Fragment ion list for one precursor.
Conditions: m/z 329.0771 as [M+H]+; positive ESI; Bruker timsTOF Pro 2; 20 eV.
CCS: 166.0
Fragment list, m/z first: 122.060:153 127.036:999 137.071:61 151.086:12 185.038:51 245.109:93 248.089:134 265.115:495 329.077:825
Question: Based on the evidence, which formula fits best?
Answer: C14H14F2N2O3S
Question: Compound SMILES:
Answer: COc1cccc(CNS(=O)(=O)Cc2c(F)cccc2F)n1
